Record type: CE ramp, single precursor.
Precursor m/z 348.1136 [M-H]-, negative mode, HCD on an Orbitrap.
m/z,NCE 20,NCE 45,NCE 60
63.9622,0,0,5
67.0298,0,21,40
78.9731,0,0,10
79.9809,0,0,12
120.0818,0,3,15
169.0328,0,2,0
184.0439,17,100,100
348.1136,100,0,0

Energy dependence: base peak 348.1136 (C15H18N5O3S-) at low CE -> 184.0439 (C8H10NO2S-) at high CE.
{"fragments": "184.0439 C8H10NO2S-, 79.9809 H2NO2S-, 78.9731 HNO2S-", "formula": "C15H19N5O3S", "smiles": "Cc1ccc(S(=O)(=O)NCc2nnc3n2CCN(C)C3=O)c(C)c1"}
